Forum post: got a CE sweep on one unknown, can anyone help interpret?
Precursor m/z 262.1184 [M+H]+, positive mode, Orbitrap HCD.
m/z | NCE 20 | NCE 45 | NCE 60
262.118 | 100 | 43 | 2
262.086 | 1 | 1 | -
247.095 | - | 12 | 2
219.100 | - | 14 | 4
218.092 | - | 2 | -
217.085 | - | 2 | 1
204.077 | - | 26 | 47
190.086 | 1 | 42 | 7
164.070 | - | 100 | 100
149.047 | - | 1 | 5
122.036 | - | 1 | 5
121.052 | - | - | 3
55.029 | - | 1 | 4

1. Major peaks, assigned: 247.095 C12H13N3O3+, 219.100 C11H13N3O2+, 204.077 C10H10N3O2+
2. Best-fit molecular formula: C13H15N3O3
3. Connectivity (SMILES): c1(OC)cc(OC)cc(-c2nnc3n2CCOC3)c1
